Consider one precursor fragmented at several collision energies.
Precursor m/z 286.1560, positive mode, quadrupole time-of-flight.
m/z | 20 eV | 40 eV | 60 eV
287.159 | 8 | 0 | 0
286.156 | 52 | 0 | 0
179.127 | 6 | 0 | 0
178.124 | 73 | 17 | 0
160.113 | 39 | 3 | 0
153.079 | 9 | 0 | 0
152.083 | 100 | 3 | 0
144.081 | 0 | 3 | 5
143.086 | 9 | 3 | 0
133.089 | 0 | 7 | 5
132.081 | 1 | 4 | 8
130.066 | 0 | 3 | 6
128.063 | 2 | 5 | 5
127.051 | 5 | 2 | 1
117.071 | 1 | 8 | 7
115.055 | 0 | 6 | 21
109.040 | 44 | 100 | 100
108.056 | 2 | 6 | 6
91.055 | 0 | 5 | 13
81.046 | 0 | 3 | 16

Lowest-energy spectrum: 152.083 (C7H10N3O+) on top. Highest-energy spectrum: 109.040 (C5H5N2O+) on top.
Q: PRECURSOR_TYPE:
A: [M+H]+
Q: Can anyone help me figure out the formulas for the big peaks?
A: 178.124 C11H16NO+; 160.113 C11H14N+; 152.083 C7H10N3O+; 115.055 C9H7+; 109.040 C5H5N2O+; 91.055 C7H7+; 81.046 C4H5N2+
Q: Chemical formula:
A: C16H19N3O2
Q: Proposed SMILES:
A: Cc1[nH]cnc1C(=O)N1CCOC(C)(c2ccccc2)C1
